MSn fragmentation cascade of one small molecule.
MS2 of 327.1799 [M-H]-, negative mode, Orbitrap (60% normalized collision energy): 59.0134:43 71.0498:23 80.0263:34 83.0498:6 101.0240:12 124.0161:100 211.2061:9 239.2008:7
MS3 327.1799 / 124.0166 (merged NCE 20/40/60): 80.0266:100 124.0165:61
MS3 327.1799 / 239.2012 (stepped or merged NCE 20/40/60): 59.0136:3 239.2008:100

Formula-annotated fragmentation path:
C17H27O6-, minus C11H23O3 gives C6H4O3-
C17H27O6-, minus C2O4 gives C15H27O2-
Give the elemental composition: C17H28O6
What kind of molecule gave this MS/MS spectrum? Carboxylic acids and derivatives / Tricarboxylic acids and derivatives
Known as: Spiculisporic acid
Report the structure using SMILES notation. CCCCCCCCCCC(C(=O)O)C1(C(=O)O)CCC(=O)O1
